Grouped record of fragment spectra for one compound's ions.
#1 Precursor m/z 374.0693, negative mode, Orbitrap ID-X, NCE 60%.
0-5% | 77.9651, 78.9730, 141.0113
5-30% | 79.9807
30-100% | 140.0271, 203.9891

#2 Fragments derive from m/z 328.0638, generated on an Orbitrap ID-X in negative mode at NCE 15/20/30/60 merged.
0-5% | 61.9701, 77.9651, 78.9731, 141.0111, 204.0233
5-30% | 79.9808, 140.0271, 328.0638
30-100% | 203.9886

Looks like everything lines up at 329.0711 from 374.0693 as [M+HCOO]-, 329.0711 from 328.0638 as [M-H]- neutral.
{"formula": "C12H16ClN5O2S", "fragments": "from the [M+HCOO]- precursor, 203.9891 C7H7ClNO2S-; 79.9807 H2NO2S-", "smiles": "Cc1cc(S(=O)(=O)NCc2nc(N(C)C)n[nH]2)ccc1Cl"}
